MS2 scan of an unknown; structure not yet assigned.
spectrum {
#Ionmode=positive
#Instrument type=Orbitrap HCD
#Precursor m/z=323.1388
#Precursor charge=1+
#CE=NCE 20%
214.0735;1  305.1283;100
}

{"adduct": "[M+H]+", "precursor_ion": "C19H19N2O3+", "neutral_losses": "H2O (water) to 305.1283", "formula": "C19H18N2O3", "smiles": "Cn1ccnc1CC(O)(c1ccccc1)c1ccc2c(c1)OCO2"}
